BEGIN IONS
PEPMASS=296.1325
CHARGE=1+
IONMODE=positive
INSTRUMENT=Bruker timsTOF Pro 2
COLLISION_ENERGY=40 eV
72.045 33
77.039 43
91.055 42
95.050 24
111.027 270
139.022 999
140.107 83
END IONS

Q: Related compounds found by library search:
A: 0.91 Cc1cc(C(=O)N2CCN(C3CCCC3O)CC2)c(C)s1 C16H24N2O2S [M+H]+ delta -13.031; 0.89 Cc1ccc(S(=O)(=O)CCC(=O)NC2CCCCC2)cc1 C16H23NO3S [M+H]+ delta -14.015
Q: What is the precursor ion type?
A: [M+H]+
Q: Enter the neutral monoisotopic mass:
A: 295.1242
Q: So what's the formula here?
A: C15H21NO3S
Q: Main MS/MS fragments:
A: 140.107 C8H14NO+, 139.022 C7H7OS+, 111.027 C6H7S+, 91.055 C7H7+, 77.039 C6H5+, 72.045 C3H6NO+
Q: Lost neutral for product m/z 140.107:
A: C7H8O2S
Q: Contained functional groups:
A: amide; sulfone; benzene ring
Q: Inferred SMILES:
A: Cc1cccc(S(=O)(=O)CCC(=O)NC2CCCC2)c1
